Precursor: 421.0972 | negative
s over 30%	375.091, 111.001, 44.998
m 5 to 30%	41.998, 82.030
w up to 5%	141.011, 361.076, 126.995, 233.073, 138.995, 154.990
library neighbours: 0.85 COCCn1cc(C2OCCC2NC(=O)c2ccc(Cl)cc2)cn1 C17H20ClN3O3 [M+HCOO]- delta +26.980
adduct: [M+HCOO]-
formula: C19H18ClFN2O3
precursor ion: C20H19ClFN2O5-
smiles: COc1ccc(Cl)cc1C(=O)NCC1CC(=O)N(c2ccc(F)cc2)C1
instrument: Orbitrap ID-X, MSn scans merged into one pseudo-MS2
collision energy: NCE 15/20/40/60 merged
